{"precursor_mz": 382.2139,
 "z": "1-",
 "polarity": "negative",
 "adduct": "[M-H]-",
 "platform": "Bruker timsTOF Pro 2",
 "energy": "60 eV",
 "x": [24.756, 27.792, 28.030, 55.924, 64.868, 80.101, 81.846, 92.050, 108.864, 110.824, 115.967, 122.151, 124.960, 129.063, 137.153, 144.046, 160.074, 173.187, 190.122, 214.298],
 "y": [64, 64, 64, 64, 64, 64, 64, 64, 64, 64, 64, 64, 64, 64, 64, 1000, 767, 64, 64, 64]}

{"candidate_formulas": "C13H31FN7O3P (+0.5 ppm), C22H29N3O3 (+0.7 ppm), C13H34N7O2PS (-5.4 ppm), C15H34N3O6P (+6.9 ppm); 47 CHNOPSFCl formulas within 10 ppm", "formula": "C22H29N3O3", "rdbe": "10", "smiles": "C1N(C(=O)c2ccc3c(c2)NC(=O)C3(C)C)CCN(C(C)=O)C12CCCCC2"}
